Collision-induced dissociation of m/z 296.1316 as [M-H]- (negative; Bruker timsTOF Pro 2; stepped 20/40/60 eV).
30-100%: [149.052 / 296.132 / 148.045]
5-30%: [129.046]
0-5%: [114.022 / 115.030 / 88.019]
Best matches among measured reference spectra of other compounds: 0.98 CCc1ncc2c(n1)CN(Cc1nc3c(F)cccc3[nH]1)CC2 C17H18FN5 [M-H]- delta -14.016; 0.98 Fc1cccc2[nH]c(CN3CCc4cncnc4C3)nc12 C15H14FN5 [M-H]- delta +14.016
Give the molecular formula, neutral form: C16H16FN5
Molecular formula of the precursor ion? C16H15FN5-
Write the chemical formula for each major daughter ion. 149.052 C8H6FN2-, 148.045 C8H5FN2-, 129.046 C8H5N2-
Structural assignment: Cc1ncc2c(n1)CN(Cc1nc3c(F)cccc3[nH]1)CC2
